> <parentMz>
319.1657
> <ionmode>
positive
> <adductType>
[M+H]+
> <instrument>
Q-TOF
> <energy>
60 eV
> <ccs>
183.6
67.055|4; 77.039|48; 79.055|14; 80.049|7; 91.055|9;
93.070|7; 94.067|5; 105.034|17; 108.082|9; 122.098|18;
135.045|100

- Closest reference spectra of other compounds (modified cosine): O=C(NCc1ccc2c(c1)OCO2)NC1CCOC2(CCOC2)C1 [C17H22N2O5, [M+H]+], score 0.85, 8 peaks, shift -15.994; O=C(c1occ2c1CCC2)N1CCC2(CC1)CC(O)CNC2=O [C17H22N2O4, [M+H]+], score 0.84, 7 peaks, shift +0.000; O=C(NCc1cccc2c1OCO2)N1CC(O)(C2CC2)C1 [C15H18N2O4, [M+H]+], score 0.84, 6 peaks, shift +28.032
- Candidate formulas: C17H22N2O4 (+1.5 ppm), C15H24F2N2OS (+2.1 ppm), C12H23ClN6O2 (+4.2 ppm); 34 CHNOPSFCl formulas within 10 ppm
- Anyone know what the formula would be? C17H22N2O4
- Identity: N-[(1,3-dioxaindan-5-yl)methyl]-2-(3-cyclopropyl-3-hydroxypyrrolidin-1-yl)acetamide
- Resolved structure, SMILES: O=C(CN1CCC(O)(C2CC2)C1)NCc1ccc2c(c1)OCO2
